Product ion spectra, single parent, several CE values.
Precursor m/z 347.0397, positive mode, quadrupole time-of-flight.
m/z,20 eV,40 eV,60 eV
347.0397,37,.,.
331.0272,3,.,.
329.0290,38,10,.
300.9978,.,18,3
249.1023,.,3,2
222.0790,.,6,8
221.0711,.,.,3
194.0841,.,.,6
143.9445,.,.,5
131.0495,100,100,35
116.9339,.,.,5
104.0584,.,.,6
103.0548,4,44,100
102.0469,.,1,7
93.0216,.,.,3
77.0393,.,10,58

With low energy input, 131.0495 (C9H7O+) is the prominent product ion; with high energy input, 103.0548 (C8H7+) is.
Question: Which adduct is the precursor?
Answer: [M+H]+
Question: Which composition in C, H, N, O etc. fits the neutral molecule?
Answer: C16H15BrN2O2
Question: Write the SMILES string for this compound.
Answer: C=Cc1ccc(C(=O)Nc2cn(CC)cc(Br)c2=O)cc1
